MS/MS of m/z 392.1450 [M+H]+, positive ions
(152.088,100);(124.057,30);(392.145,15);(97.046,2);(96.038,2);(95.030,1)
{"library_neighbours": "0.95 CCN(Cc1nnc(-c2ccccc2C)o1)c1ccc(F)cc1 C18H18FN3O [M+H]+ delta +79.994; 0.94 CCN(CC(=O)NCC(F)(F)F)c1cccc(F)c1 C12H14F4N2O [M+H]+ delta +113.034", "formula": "C19H22FN3O3S", "fragments": "152.088 C9H11FN+, 124.057 C7H7FN+", "groups": "amide; aniline nitrogen; sulfonamide; benzene ring; aryl fluoride", "smiles": "CCN(CC(=O)N1c2ccc(S(N)(=O)=O)cc2CC1C)c1ccc(F)cc1", "instrument": "Bruker timsTOF Pro 2", "collision_energy": "20/40/60 eV combined", "ccs": "200.5"}
